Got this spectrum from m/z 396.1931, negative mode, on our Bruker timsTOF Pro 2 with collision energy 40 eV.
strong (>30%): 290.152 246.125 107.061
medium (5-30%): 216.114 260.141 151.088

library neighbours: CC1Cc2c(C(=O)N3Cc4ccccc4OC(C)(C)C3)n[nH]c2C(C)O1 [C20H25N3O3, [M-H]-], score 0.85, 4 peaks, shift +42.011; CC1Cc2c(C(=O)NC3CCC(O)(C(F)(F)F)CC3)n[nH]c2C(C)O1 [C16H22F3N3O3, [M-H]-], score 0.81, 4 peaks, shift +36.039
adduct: [M-H]-
candidate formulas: C22H27N3O4 (+0.6 ppm), C15H27N9O2S (-1.2 ppm), C14H31N5O6S (+2.2 ppm), C15H29F6N3S (+4.4 ppm); 72 CHNOPSFCl formulas within 10 ppm
formula: C22H27N3O4
precursor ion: C22H26N3O4-
smiles: CC1Cc2c(C(=O)N3Cc4ccccc4OC4(CCOCC4)C3)n[nH]c2C(C)O1
